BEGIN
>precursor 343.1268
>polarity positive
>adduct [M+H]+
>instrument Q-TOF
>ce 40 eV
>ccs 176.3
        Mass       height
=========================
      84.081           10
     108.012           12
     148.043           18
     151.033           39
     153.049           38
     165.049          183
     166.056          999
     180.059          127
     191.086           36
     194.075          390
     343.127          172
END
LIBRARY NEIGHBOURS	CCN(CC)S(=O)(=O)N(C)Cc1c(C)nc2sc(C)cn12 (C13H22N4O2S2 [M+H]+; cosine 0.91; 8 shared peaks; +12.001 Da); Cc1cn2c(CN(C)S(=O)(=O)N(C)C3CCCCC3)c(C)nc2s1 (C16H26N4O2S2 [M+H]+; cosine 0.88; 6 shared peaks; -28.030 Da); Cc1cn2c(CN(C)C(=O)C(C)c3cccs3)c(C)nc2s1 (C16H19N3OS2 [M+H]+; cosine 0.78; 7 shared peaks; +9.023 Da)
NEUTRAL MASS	342.1184
FORMULA	C14H22N4O2S2
PRECURSOR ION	C14H23N4O2S2+
FRAGMENTS	194.075 C9H12N3S+; 166.056 C8H10N2S+; 165.049 C8H9N2S+
SMILES	Cc1cn2c(CN(C)S(=O)(=O)N3CCCCC3)c(C)nc2s1
